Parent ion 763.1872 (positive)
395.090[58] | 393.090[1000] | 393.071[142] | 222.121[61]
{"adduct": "[2M+Na]+", "neutral_mass": "370.0987", "formula": "C19H18N2O4S", "instrument": "Bruker timsTOF Pro 2", "collision_energy": "20/40/60 eV combined", "ccs": "278.2"}
